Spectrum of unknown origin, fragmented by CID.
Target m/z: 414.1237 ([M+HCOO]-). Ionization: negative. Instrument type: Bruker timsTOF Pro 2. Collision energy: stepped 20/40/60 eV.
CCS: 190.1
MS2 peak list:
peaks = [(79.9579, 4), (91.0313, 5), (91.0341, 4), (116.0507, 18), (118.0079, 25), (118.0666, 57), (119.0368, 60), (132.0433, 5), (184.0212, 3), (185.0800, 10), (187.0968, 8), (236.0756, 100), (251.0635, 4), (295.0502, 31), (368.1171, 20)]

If [M+HCOO]- is correct, the neutral compound is 414.1237 - 44.9982 = 369.1255 Da.
10 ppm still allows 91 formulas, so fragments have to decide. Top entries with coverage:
C18H19N5O2S -1.2 ppm, 100%
C10H21ClFN9OS -2.0 ppm, 100%
C15H20FN5O3S -4.3 ppm, 99%
Coverage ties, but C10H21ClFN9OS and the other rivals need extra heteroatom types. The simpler C18H19N5O2S is right (-1.2 ppm; RDBE 12).
Diagnostic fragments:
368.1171 C18H18N5O2S-, loss of formic acid from the adduct (CH2O2)
236.0756 C12H14NO2S-, loss of C7H6N4O2
119.0368 C5H3N4-, loss of C14H17NO4S
118.0666 C8H8N-, loss of C11H12N4O4S
116.0507 C8H6N-, loss of C11H14N4O4S
Parts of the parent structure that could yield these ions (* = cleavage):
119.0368 *N(*)c1ccc(C#N)nn1
118.0666 *N1CCc2ccccc21
116.0507 *N1CCc2ccccc21
Final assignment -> 6-[3-(2,3-dihydro-1H-indole-1-sulfonyl)piperidin-1-yl]pyridazine-3-carbonitrile, C18H19N5O2S, O=S(=O)(C1CCCN(c2ccc(C#N)nn2)C1)N1CCc2ccccc21
